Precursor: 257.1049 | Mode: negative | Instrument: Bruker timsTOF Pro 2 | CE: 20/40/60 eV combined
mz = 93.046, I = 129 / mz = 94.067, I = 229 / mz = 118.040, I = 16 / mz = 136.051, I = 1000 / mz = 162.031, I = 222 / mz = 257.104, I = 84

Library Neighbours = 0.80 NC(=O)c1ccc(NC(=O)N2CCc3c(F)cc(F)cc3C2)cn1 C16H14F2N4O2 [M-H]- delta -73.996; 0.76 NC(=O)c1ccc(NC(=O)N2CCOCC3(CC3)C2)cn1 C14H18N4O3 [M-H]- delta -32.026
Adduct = [M-H]-
Candidate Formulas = C13H14N4O2 (+1.9 ppm), C9H19FO7 (+2.7 ppm), C8H14F4N4O (+7.0 ppm); 17 CHNOPSFCl formulas within 10 ppm
Formula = C13H14N4O2
Fragments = 162.031 C7H4N3O2-; 136.051 C6H6N3O-; 94.067 C6H8N-; 93.046 C5H5N2-
Smiles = Cc1cc(C(=O)Nc2cccc(C(N)=O)n2)c(C)[nH]1
